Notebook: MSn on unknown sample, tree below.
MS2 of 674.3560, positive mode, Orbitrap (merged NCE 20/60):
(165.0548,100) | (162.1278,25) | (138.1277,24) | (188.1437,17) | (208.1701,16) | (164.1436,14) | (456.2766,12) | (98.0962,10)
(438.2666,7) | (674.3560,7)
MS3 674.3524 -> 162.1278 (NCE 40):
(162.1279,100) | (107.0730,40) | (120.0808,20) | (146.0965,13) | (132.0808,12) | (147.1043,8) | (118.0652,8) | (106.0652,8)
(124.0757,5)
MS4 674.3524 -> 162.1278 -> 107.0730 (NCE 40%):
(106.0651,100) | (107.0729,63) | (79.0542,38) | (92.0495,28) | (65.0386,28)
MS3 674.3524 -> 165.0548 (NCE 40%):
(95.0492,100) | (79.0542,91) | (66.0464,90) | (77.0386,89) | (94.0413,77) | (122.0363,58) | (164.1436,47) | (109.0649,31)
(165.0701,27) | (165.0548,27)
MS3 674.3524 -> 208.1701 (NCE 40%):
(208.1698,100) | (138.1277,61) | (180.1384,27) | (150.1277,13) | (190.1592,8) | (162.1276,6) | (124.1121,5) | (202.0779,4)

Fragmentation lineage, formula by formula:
C36H52NO11+ -(C25H36O11)-> C11H16N+ -(C4H7)-> C7H9N+
C36H52NO11+ -(C27H43NO8)-> C9H9O3+
C36H52NO11+ -(C23H30O10)-> C13H22NO+
{"adduct": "[M+H]+", "formula": "C36H51NO11", "smiles": "COc1ccc(C(=O)OC2CCC3(C)C4CCC5C6(O)CC(O)C7(O)C(CN8CC(C)CCC8C7(C)O)C6(O)CC53OC24O)cc1OC", "name": "veratridine"}
